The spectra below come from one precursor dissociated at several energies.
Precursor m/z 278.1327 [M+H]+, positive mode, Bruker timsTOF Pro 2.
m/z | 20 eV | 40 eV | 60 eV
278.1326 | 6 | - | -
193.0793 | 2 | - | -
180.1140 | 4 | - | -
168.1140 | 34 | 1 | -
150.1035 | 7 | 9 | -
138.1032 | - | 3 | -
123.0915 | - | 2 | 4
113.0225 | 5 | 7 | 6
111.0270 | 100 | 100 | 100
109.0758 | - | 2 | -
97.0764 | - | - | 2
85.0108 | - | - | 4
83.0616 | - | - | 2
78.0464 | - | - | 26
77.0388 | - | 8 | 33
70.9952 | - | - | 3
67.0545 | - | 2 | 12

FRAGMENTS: 168.1140 C8H14N3O+; 111.0270 C6H7S+
FORMULA: C14H19N3OS
SMILES: Cc1ccc(CNC2CCOC2c2nccn2C)s1
